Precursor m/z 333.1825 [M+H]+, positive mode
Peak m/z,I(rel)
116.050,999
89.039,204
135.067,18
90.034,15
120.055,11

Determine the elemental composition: C19H20N6. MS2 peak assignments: 116.050 C8H6N+, 89.039 C7H5+. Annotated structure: N#Cc1cccc(CN2CCC(Nc3ncnn4cccc34)CC2)c1. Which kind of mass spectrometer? Bruker timsTOF Pro 2. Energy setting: 60 eV. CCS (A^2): 181.3.
